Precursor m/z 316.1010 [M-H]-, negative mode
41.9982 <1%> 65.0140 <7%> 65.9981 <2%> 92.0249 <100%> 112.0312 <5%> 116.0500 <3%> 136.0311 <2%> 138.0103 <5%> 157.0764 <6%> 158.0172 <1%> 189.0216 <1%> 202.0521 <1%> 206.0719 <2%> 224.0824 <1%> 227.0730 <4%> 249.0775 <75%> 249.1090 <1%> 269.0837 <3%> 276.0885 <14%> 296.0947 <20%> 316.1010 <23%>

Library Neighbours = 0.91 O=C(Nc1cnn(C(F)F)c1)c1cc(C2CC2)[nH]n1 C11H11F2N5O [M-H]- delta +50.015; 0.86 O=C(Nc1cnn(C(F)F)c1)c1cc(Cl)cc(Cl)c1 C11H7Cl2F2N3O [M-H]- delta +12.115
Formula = C15H13F2N5O
Precursor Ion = C15H12F2N5O-
Fragments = 296.0947 C15H11FN5O-, 276.0885 C15H10N5O-, 249.0775 C14H9N4O-, 92.0249 C4H2N3-, 65.0140 C3HN2-
Neutral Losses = FH (hydrogen fluoride) to 296.0947
Groups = amide, benzene ring, pyrazole
Smiles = c1(NC(=O)c2cn(-c3ccccc3)nc2C)cnn(C(F)F)c1
Instrument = Orbitrap ID-X
Collision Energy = NCE 30
